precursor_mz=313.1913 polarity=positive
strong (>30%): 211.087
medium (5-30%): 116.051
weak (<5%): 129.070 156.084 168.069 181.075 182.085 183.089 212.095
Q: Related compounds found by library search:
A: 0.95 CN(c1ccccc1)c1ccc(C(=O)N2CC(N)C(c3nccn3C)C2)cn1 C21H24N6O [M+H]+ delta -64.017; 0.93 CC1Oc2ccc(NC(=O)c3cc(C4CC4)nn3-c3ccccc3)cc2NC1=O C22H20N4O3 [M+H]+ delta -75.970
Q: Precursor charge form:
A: [M+H]+
Q: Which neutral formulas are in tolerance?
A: C19H24N2O2 (+0.8 ppm), C14H27F3N2S (-2.2 ppm), C11H28N4O4S (+2.9 ppm); 25 CHNOPSFCl formulas within 10 ppm
Q: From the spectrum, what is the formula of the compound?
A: C19H24N2O2
Q: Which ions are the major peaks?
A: 211.087 C13H11N2O+; 182.085 C12H10N2+; 116.051 C8H6N+
Q: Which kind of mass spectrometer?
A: Bruker timsTOF Pro 2
Q: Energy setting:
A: 40 eV
Q: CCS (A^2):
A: 186.2
